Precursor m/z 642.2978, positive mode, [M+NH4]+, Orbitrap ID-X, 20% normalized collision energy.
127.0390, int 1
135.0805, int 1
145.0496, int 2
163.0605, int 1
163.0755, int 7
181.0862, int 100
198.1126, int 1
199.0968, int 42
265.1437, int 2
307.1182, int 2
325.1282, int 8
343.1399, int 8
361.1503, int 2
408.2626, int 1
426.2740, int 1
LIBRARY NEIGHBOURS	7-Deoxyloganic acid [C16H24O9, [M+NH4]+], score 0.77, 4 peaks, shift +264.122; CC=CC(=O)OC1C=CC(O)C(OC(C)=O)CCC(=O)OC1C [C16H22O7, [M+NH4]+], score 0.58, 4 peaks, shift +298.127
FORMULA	C27H44O16
PRECURSOR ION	C27H48NO16+
CLASS	Lipids and lipid-like molecules > Prenol lipids > Terpene glycosides
NP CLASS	Terpenoids > Monoterpenoids > Iridoids monoterpenoids
SMILES	C1(O)C(O)C(COC2OC(CO)C(O)C(O)C2O)OC(OCC2=COC(OC(=O)CC(C)C)C3C2CC(O)C3CO)C1O
NAME	Kanokoside D
MAIN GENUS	Valeriana
